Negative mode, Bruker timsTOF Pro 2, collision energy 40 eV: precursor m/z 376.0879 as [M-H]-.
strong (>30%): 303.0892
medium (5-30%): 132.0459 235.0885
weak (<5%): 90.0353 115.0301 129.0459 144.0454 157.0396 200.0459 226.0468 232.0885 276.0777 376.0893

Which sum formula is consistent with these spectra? C19H15N5O2S. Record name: 6-cyclopropyl-N-(5-methyl-1,3,4-thiadiazol-2-yl)-3-phenyl-[1,2]oxazolo[5,4-b]pyridine-4-carboxamide. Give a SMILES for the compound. Cc1nnc(NC(=O)c2cc(C3CC3)nc3onc(-c4ccccc4)c23)s1.
